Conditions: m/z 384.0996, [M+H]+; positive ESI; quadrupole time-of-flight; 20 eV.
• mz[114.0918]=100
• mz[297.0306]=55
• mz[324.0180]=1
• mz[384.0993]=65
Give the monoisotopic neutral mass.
383.0915
Provide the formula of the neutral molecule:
C17H16F3N3O2S
Annotated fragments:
297.0306 C13H8F3N2OS+; 114.0918 C6H12NO+
Which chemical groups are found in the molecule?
tertiary amine, nitrile, thioether, pyridine, morpholine, furan, trifluoromethyl
What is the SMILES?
c1(C(F)(F)F)cc(-c2ccco2)nc(SCCN2CCOCC2)c1C#N
State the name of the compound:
6-(furan-2-yl)-2-{[2-(morpholin-4-yl)ethyl]sulfanyl}-4-(trifluoromethyl)pyridine-3-carbonitrile
